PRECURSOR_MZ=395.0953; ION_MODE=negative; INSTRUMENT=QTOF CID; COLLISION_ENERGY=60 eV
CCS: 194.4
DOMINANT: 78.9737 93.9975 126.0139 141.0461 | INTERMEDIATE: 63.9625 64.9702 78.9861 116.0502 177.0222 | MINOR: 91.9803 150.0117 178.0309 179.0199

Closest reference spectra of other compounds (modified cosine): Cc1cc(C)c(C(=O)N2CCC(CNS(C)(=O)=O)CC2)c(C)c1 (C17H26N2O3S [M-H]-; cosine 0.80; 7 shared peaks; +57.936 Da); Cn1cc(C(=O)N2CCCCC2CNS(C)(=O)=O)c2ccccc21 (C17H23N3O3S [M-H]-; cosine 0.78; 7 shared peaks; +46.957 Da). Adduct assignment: [M-H]-. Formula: C17H21ClN4O3S. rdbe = 9. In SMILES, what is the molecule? CS(=O)(=O)NCC1CCN(C(=O)c2ccn(-c3ccccc3Cl)n2)CC1.
